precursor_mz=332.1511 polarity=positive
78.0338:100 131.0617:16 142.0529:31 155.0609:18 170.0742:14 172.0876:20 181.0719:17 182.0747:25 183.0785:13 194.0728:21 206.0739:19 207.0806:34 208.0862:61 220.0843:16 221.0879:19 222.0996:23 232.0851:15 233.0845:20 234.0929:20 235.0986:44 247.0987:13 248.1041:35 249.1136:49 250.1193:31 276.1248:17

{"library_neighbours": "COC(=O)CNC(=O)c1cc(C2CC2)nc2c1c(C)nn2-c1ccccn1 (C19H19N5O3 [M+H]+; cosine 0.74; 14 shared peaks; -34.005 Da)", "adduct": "[M+H]+", "neutral_mass": "331.1433", "candidate_formulas": "C13H22ClF4N3 (0.0 ppm), C19H17N5O (+1.6 ppm), C10H26ClN5O3S (-2.0 ppm), C13H24F3NO3S (+2.8 ppm), C11H24ClF2N5S (+8.8 ppm); 43 CHNOPSFCl formulas within 10 ppm", "formula": "C19H17N5O", "fragments": "249.1136 C15H13N4+; 235.0986 C14H11N4+; 78.0338 C5H4N+", "rdbe": "14", "smiles": "C#CCNC(=O)c1cc(C2CC2)nc2c1c(C)nn2-c1ccccn1", "instrument": "Bruker timsTOF Pro 2", "collision_energy": "60 eV", "ccs": "181.6"}
